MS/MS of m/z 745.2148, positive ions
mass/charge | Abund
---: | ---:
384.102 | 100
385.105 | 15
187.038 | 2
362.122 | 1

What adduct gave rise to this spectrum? [2M+Na]+. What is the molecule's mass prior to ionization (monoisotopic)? 361.1126. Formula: C19H17F2NO4. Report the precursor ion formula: C38H34F4N2NaO8+. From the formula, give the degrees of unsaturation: 11. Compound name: 3-{N-[(3,4-difluorophenyl)methyl]-1-(2,3-dihydro-1-benzofuran-2-yl)formamido}propanoic acid. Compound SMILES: O=C(O)CCN(Cc1ccc(F)c(F)c1)C(=O)C1Cc2ccccc2O1. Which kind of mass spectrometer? Bruker timsTOF Pro 2. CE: stepped 20/40/60 eV. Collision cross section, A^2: 258.2.
